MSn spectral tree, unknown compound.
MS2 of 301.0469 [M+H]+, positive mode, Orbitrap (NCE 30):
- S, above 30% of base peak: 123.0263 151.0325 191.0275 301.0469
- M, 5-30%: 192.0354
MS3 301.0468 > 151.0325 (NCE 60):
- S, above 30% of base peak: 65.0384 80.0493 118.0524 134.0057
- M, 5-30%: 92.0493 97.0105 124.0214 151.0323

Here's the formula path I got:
C15H13N2OS2+ -(C8H6OS)-> C7H7N2S+
Formula: C15H12N2OS2
Smiles: c12cc(NC(=O)CSc3ccccc3)ccc1scn2
